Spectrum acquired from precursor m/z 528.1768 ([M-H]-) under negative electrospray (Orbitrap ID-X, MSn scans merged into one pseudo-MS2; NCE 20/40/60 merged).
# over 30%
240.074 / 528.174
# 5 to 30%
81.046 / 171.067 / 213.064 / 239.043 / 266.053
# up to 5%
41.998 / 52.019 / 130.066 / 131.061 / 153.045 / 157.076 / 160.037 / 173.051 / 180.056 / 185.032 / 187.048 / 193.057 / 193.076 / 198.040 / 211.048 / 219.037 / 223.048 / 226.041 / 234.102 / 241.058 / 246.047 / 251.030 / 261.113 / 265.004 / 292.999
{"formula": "C28H22F3N7O", "groups": "amide, aniline nitrogen, benzene ring, pyridine, imidazole, pyrimidine, trifluoromethyl", "name": "Nilotinib", "smiles": "Cc1cn(-c2cc(NC(=O)c3ccc(C)c(Nc4nccc(-c5cccnc5)n4)c3)cc(C(F)(F)F)c2)cn1"}
